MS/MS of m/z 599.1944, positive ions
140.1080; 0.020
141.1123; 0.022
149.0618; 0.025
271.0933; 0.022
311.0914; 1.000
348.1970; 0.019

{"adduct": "[2M+Na]+", "formula": "C14H13FN4O2", "smiles": "N(C(=O)c1cc(C2CC2)[nH]n1)c1ccc(C(N)=O)c(F)c1", "instrument": "Bruker timsTOF Pro 2", "collision_energy": "stepped 20/40/60 eV", "ccs": "239.0"}
